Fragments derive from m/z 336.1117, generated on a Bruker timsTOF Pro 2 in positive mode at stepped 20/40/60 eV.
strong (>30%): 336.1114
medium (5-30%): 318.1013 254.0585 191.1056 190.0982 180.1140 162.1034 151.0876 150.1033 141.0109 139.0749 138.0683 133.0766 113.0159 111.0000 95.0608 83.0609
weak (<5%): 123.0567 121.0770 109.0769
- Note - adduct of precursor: [M+H]+
- Formula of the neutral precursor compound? C16H18ClN3O3
- Predicted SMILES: N(C(=O)COc1ccc(Cl)cc1)C1CCOC1c1ccnn1C
